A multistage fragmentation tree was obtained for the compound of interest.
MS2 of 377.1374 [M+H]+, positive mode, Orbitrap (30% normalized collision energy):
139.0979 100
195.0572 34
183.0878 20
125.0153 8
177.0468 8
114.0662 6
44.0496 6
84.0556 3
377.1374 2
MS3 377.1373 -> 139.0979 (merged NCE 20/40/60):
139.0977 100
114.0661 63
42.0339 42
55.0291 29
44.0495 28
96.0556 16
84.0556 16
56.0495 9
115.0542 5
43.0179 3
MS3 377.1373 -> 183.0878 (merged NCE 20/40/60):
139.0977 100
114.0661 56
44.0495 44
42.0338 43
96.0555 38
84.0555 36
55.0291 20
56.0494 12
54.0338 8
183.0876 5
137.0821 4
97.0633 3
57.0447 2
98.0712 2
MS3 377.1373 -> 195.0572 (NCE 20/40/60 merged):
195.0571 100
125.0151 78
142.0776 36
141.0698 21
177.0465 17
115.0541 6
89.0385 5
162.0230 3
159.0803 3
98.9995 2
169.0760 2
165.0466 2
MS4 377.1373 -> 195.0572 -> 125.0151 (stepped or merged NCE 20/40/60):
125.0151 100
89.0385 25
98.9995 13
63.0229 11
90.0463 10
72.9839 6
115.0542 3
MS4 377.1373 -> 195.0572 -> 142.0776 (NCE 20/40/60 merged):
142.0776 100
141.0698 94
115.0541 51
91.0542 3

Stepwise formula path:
C18H22ClN4O3+ -(C12H11ClO3)-> C6H11N4+
C18H22ClN4O3+ -(C11H11ClO)-> C7H11N4O2+
C18H22ClN4O3+ -(C7H10N4O2)-> C11H12ClO+ -(C4H6O)-> C7H6Cl+
C18H22ClN4O3+ -(C7H10N4O2)-> C11H12ClO+ -(ClH2O)-> C11H10+
Formula: C18H21ClN4O3
Name: 7-[4-(4-chlorophenyl)-3-methylbutanoyl]-3-methyl-5H,6H,7H,8H-[1,2,4]triazolo[4,3-a]pyrazine-6-carboxylic acid
Smiles: Cc1nnc2n1CC(C(=O)O)N(C(=O)CC(C)Cc1ccc(Cl)cc1)C2
